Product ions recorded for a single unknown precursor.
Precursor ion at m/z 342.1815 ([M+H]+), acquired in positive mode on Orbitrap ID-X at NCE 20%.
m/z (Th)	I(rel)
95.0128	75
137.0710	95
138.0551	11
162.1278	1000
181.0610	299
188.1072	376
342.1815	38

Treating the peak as [M+H]+ leaves a neutral of 342.1815 - 1.0073 = 341.1742 Da.
We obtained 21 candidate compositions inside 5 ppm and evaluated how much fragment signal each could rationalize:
C19H23N3O3 +0.8 ppm, 100%
C12H23N9OS -1.2 ppm, 79%
C16H24FN3O4 -2.5 ppm, 100%
C13H24N7O2P +3.9 ppm, 84%
Candidate C19H23N3O3 preferred (+0.8 ppm, RDBE 10); candidates such as C16H24FN3O4 achieve the same coverage only with more heteroatom kinds.
Reading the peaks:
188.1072 C12H14NO+, loss of C7H10N2O2
181.0610 C8H9N2O3+, loss of C11H15N
162.1278 C11H16N+, loss of C8H8N2O3
137.0710 C7H9N2O+, loss of C12H15NO2
95.0128 C5H3O2+, loss of C14H21N3O
Pieces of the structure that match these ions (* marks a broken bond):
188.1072 *C(=O)N1CCCC1Cc1ccccc1
181.0610 *C(=O)NCCNC(=O)c1ccco1
162.1278 *N1CCCC1Cc1ccccc1
95.0128 *C(=O)c1ccco1
The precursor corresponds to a C19H23N3O3 species with structure C1(Cc2ccccc2)CCCN1C(=O)NCCNC(=O)c1ccco1.
